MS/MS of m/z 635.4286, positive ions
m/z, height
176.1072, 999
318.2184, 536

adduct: [2M+H]+
formula: C18H27N3O2
precursor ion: C36H55N6O4+
smiles: CCN(CC)c1ccc(C(=O)N2CCN3CCOCC3C2)cc1
instrument: Bruker timsTOF Pro 2
collision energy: stepped 20/40/60 eV
ccs: 252.2
